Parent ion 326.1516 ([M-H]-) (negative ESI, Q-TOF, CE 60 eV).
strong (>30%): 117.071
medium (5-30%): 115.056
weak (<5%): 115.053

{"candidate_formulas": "C18H21N3O3 (+1.8 ppm), C16H18FN7 (-5.8 ppm), C15H25N3O3S (-8.5 ppm); 36 CHNOPSFCl formulas within 10 ppm", "formula": "C18H21N3O3", "fragments": "117.071 C9H9-; 115.056 C9H7-", "smiles": "CC(C)n1ccc(C(=O)N2CC(C(=O)O)C(c3ccccc3)C2)n1"}
